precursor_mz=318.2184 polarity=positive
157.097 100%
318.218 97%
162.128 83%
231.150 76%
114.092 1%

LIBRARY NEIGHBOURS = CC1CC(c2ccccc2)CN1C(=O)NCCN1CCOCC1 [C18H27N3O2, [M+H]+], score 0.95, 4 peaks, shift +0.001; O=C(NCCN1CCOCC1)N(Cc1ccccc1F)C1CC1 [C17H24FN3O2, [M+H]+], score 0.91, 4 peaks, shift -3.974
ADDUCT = [M+H]+
CANDIDATE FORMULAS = C18H27N3O2 (+2.5 ppm), C13H27F4N3O (+6.6 ppm), C15H31N3O2S (-8.1 ppm), C13H25F2N7 (-8.9 ppm); 12 CHNOPSFCl formulas within 10 ppm
FORMULA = C18H27N3O2
NEUTRAL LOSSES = C4H9NO (morpholine) to 231.150
GROUPS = tertiary amine; urea; benzene ring; morpholine; pyrrolidine
SMILES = O1CCN(CCNC(=O)N2CCC(Cc3ccccc3)C2)CC1
INSTRUMENT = Bruker timsTOF Pro 2
COLLISION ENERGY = 20 eV
CCS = 182.5
